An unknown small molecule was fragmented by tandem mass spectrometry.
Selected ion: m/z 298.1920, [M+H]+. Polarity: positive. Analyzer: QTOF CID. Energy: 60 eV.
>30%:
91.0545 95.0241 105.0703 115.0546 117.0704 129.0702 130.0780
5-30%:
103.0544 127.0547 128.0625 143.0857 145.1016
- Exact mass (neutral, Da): 297.1841
- What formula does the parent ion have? C18H24N3O+
- Which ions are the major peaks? 115.0546 C9H7+, 95.0241 C4H3N2O+, 91.0545 C7H7+
- What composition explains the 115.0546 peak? C9H7+
- Which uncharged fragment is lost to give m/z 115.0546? C9H17N3O
- Which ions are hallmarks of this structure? 91.0545 = benzyl/tropylium
- Give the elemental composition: C18H23N3O
- Unsaturation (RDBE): 9
- Can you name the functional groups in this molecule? amide, benzene ring, pyrazole
- Give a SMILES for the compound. C1CCc2ccccc2C1CNC(=O)c1cnn(C(C)C)c1
